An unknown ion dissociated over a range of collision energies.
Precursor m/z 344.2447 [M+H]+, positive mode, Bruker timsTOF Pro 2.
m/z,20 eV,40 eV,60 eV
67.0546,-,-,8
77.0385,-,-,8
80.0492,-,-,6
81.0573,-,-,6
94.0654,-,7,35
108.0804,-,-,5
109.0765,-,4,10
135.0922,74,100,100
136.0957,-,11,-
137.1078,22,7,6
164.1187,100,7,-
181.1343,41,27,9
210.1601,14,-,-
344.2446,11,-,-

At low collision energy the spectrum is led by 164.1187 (C9H14N3+); at high energy, 135.0922 (C8H11N2+) takes over.
Key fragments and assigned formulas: 210.1601 C11H20N3O+; 181.1343 C10H17N2O+; 164.1187 C9H14N3+; 137.1078 C8H13N2+; 135.0922 C8H11N2+; 109.0765 C6H9N2+; 94.0654 C6H8N+
What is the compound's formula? C19H29N5O
Structure, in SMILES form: CCn1cc(C2OCCCC2CNC(C)c2cnc(C)nc2C)cn1
